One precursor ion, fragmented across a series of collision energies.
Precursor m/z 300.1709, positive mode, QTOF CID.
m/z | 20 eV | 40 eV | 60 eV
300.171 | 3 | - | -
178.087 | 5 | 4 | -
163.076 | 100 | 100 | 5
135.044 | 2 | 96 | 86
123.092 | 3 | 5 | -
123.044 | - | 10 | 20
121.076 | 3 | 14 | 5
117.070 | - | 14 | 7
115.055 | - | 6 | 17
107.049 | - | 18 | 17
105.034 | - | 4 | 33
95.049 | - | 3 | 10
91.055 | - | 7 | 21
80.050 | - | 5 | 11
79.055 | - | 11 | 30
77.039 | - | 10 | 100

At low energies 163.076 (C10H11O2+) dominates the spectrum; 77.039 (C6H5+) does so at high energies.
1. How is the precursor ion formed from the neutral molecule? [M+H]+
2. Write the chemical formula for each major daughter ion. 163.076 C10H11O2+, 135.044 C8H7O2+, 123.044 C7H7O2+, 121.076 C7H9N2+, 117.070 C9H9+, 115.055 C9H7+, 107.049 C7H7O+, 105.034 C7H5O+
3. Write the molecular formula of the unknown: C17H21N3O2
4. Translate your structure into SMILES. Cc1ncc(CNCc2cccc3c2OCCCO3)c(C)n1
5. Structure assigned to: [(3,4-dihydro-2H-1,5-benzodioxepin-6-yl)methyl][(2,4-dimethylpyrimidin-5-yl)methyl]amine
